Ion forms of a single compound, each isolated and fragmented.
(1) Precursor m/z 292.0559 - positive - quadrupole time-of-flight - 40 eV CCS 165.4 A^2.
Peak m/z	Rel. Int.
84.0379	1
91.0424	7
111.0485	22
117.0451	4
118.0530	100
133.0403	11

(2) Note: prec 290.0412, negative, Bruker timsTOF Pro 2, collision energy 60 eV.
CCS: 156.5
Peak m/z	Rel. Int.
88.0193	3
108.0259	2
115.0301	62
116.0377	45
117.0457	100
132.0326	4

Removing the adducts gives 291.0486 from 292.0559 as [M+H]+, 291.0485 from 290.0412 as [M-H]-.
Molecular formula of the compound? C13H10FN3O2S. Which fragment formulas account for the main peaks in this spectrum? from the [M+H]+ precursor, 118.0530 C7H6N2+; 117.0451 C7H5N2+. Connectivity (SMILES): O=S(=O)(Nc1ccc(F)cc1)c1c[nH]c2ncccc12.
